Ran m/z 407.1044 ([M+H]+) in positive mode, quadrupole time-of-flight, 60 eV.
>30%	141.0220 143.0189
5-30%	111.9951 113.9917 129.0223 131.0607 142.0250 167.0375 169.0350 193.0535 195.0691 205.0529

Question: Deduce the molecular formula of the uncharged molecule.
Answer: C19H20Cl2N4O2
Question: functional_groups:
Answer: amide, benzene ring, pyridine, piperidine, aryl chloride
Question: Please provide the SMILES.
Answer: N(C(=O)C1CCN(c2ccc(Cl)cn2)CC1)c1ccc(Cl)c(NC(C)=O)c1
